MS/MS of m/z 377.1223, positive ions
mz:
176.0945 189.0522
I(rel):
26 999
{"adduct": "[M+H]+", "candidate_formulas": "C18H15F3N4O2 (+0.8 ppm), C16H12N10O2 (+1.5 ppm), C10H22F2N6O3S2 (-3.4 ppm); 67 CHNOPSFCl formulas within 5 ppm", "formula": "C18H15F3N4O2", "fragments": "189.0522 C9H8F3O+", "rdbe": "12", "smiles": "COc1ccc(C(NC(=O)c2cn(-c3ccccc3)nn2)C(F)(F)F)cc1", "instrument": "Orbitrap ID-X", "collision_energy": "20% (normalized)"}
